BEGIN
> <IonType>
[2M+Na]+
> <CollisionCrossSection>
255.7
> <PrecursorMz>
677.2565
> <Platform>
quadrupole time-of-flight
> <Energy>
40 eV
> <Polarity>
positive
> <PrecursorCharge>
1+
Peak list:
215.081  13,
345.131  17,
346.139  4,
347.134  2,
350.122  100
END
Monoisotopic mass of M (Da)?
327.1331
Molecular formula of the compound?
C16H17N5O3
Best-matching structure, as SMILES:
c1(OC)ccccc1-n1ncc(C(=O)N(C)Cc2ncon2)c1C
